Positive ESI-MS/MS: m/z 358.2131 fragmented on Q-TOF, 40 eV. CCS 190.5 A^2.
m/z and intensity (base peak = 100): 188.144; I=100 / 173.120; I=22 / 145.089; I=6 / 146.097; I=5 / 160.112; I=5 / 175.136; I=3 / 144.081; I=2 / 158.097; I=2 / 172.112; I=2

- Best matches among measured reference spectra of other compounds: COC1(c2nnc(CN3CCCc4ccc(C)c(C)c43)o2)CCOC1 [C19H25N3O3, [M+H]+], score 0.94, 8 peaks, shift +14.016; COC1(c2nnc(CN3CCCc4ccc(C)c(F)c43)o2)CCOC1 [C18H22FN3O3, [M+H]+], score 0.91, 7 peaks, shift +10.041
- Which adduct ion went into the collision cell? [M+H]+
- What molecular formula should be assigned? C20H27N3O3
- Calculated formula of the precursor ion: C20H28N3O3+
- Total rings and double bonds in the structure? 9
- Propose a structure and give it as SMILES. COC1(c2nnc(CN3CCCc4cccc(C(C)C)c43)o2)CCOC1
